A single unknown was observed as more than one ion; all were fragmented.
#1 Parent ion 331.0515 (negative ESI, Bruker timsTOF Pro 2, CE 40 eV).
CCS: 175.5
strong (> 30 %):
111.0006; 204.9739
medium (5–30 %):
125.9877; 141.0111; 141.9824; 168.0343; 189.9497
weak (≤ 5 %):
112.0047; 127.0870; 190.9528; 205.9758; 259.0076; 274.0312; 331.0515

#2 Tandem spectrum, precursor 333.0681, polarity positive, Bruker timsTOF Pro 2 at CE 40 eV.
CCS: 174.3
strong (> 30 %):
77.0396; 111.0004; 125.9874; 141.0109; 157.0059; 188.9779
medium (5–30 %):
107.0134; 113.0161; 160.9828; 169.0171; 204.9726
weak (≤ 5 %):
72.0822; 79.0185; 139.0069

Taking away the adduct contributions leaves 332.0588 from 331.0515 as [M-H]-; 332.0608 from 333.0681 as [M+H]+.
Elemental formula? C13H17ClN2O4S. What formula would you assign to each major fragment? from the [M+H]+ precursor, 188.9779 C7H6ClO2S+, 157.0059 C5H5N2O2S+, 141.0109 C7H6ClO+, 111.0004 C6H4Cl+, 77.0396 C6H5+. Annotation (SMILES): COc1ccc(S(=O)(=O)NC2C(=O)NCC2(C)C)cc1Cl. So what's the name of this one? 3-chloro-N-(4,4-dimethyl-2-oxopyrrolidin-3-yl)-4-methoxybenzene-1-sulfonamide.
